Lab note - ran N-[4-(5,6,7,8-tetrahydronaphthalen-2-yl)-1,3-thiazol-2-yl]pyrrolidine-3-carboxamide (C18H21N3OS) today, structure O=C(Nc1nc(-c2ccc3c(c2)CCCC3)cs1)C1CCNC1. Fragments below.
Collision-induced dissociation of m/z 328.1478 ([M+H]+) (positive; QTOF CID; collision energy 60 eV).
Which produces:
147.027,1.000
231.096,0.546 = C13H15N2S+
189.049,0.380 = C10H9N2S+
155.086,0.278
70.065,0.237 = C4H8N+
201.048,0.222 = C11H9N2S+
172.113,0.217
98.060,0.195 = C5H8NO+
243.095,0.175 = C14H15N2S+
162.038,0.143
215.028,0.109 = C11H7N2OS+
145.102,0.103
128.062,0.092
204.084,0.080
153.070,0.076
